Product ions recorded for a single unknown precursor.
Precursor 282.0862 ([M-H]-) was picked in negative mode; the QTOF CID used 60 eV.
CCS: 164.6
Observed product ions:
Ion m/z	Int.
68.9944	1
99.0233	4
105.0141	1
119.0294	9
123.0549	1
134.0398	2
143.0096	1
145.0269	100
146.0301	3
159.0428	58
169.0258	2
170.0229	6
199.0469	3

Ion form [M-H]-; neutral M computed as 282.0862 + 1.0073 = 283.0935.
Candidates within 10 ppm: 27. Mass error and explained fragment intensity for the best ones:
C13H12F3N3O +0.8 ppm, 100%
C8H10FN9O2 -2.4 ppm, 96%
C9H19FN3O2PS +5.3 ppm, 95%
Note: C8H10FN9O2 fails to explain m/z 68.9944, but C13H12F3N3O accounts for it as CF3-.
Fragments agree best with C13H12F3N3O, which has 8 rings plus double bonds and a +0.8 ppm error.
Given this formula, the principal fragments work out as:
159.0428 C8H6F3-, loss of C5H5N3O
145.0269 C7H4F3-, loss of C6H7N3O
119.0294 C8H4F-, loss of C5H7F2N3O
This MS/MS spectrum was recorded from FC(F)(F)c1cccc(CNc2nc(C3CC3)no2)c1, which has the formula C13H12F3N3O.
